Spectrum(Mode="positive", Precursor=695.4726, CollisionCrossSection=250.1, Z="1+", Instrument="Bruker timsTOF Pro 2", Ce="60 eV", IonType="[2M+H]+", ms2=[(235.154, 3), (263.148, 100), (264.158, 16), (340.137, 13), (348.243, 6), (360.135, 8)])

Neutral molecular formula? C18H29N5O2
Connectivity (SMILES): CC(C)CN1CC(C(=O)N2CCC(Cc3nncn3C)CC2)CC1=O
